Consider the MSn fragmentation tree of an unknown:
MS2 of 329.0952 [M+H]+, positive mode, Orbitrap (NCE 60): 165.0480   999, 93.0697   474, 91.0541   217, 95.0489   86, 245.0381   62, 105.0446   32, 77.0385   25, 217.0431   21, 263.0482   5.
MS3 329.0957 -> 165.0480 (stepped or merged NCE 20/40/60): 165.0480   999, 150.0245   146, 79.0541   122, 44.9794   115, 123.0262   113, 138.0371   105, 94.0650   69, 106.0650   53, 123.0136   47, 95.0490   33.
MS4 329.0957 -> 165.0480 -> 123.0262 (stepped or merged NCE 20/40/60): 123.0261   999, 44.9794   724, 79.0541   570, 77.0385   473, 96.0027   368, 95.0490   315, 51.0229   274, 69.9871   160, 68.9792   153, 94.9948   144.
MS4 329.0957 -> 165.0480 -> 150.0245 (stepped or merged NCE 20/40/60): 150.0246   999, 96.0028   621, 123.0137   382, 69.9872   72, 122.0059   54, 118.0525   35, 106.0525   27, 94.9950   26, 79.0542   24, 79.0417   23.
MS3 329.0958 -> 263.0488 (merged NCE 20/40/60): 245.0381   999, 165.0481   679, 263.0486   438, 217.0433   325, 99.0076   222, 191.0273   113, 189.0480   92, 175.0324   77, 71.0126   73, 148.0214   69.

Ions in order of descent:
C17H17N2O3S+ -(C9H8O3)-> C8H9N2S+ -(CH2N2)-> C7H7S+
C17H17N2O3S+ -(C9H8O3)-> C8H9N2S+ -(CH3)-> C7H6N2S+
Formula: C17H16N2O3S
Smiles: C1C2CC3OC(=O)C(C13)C2C(=O)Nc1nc2ccc(C)cc2s1
